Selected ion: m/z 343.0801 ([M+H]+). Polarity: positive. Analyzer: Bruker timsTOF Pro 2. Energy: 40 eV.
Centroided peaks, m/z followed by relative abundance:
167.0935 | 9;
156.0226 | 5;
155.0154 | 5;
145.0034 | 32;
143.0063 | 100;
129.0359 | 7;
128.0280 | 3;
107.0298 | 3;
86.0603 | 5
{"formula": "C14H16ClFN4OS", "groups": "amide; thioether; benzene ring; aryl fluoride; aryl chloride", "smiles": "Cc1nnc(SCc2cc(Cl)ccc2F)n1CC(=O)N(C)C", "name": "2-(3-{[(5-chloro-2-fluorophenyl)methyl]sulfanyl}-5-methyl-4H-1,2,4-triazol-4-yl)-N,N-dimethylacetamide"}
